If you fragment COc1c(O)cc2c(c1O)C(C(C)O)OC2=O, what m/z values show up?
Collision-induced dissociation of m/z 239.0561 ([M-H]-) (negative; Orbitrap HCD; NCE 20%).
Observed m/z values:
M/Z           Height [%]    ion
=========================================
180.0061      15            C8H4O5-
180.0427      5             C9H8O4-
194.9929      4
195.0294      6             C9H7O5-
224.0319      100           C10H8O6-
239.0551      97            C11H11O6-
